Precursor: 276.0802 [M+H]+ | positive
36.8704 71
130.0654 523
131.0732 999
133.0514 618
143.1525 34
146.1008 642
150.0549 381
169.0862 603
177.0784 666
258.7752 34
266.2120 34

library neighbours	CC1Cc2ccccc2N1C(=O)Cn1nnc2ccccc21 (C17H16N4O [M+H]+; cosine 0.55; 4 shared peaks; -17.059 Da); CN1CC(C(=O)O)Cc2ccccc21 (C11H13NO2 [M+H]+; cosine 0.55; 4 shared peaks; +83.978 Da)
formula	C13H13N3O2S
smiles	O=C(O)c1cccc2c1CCCN2Cc1cnns1
instrument	Bruker timsTOF Pro 2
collision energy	40 eV
ccs	226.6
